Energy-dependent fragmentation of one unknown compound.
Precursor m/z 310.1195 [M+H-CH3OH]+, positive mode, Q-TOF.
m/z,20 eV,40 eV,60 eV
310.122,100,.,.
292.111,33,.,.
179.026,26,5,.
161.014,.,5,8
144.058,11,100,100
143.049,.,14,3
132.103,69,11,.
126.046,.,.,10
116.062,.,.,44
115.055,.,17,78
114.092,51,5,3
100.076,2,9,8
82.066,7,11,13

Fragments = 292.111 C17H14N3O2+, 143.049 C10H7O+, 126.046 C10H6+, 116.062 C9H8+, 115.055 C9H7+, 114.092 C6H12NO+, 82.066 C5H8N+
Formula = C18H19N3O4
Smiles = COc1ccc(C2(NC(=O)c3cnc(C(=O)O)cn3)CCCC2)cc1
